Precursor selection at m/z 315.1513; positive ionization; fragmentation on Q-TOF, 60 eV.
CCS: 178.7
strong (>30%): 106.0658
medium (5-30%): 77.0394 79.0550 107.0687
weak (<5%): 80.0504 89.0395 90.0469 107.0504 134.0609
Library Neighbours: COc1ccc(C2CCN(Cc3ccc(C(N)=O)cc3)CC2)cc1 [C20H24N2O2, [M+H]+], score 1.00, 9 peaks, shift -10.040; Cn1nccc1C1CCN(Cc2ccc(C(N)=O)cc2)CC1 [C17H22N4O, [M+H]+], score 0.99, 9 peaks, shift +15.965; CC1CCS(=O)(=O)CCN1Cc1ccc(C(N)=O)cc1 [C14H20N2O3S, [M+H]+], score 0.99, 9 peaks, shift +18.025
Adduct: [M+H]+
Formula: C18H19FN2O2
Groups: amide, tertiary amine, benzene ring, pyrrolidine, aryl fluoride
Smiles: NC(=O)c1ccc(CN2CCC(Oc3ccc(F)cc3)C2)cc1
Name: 4-{[3-(4-fluorophenoxy)pyrrolidin-1-yl]methyl}benzamide
